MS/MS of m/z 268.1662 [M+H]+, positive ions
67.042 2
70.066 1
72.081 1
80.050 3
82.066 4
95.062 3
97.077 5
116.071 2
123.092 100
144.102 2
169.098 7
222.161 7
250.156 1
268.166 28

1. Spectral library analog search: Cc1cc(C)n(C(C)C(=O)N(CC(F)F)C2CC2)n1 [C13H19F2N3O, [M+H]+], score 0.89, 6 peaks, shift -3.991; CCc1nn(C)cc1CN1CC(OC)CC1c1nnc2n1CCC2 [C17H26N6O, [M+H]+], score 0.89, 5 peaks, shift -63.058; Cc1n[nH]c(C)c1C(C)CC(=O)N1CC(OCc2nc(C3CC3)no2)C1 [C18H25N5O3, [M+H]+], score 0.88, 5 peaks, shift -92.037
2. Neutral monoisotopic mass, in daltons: 267.1583
3. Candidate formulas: C13H21N3O3 (+2.4 ppm), C11H26NO4P (-3.8 ppm), C13H24ClF2N (+8.9 ppm); 10 CHNOPSFCl formulas within 10 ppm
4. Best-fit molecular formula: C13H21N3O3
5. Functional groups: carboxylic acid; amide; pyrazole
6. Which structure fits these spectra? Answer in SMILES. CCCN(CC(=O)O)C(=O)C(C)n1nc(C)cc1C
7. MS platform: Bruker timsTOF Pro 2
8. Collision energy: stepped 20/40/60 eV
9. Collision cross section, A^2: 159.8
